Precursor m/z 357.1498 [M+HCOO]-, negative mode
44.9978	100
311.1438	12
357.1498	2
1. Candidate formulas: C15H21F5O (+1.1 ppm), C15H24N2O3S (+2.7 ppm), C13H26F2N2S2 (+3.4 ppm), C11H23F2N4O2P (-3.4 ppm); 17 CHNOPSFCl formulas within 5 ppm
2. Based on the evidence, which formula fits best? C15H24N2O3S
3. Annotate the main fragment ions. 311.1438 C15H23N2O3S-
4. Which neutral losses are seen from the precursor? CH2O2 (formic acid from the adduct) to 311.1438
5. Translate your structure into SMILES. COC1(CNC(=O)CCc2c(C)noc2C)CCSCC1
6. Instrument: Orbitrap ID-X
7. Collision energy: NCE 15%
